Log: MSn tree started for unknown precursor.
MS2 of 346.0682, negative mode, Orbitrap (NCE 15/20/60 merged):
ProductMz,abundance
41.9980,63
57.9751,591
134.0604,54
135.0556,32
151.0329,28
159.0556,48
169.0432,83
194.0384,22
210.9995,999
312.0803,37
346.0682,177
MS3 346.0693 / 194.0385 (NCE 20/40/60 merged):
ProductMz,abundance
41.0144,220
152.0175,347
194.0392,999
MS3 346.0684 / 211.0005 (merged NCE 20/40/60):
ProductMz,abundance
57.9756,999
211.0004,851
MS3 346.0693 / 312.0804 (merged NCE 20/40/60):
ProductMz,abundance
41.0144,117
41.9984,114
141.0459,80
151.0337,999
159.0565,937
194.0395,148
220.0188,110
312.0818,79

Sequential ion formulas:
C16H16N3O2S2-, minus C8H9NO gives C8H7N2OS2-
C16H16N3O2S2-, minus H2S gives C16H14N3O2S-
- In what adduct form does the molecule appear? [M-H]-
- Anyone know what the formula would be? C16H17N3O2S2
- Tentative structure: Cc1ccccc1C(=O)NC(=S)Nc1sc(C)c(C)c1C(N)=O
- Identify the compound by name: 4,5-dimethyl-2-({[(2-methylbenzoyl)amino]carbothioyl}amino)-3-thiophenecarboxamide
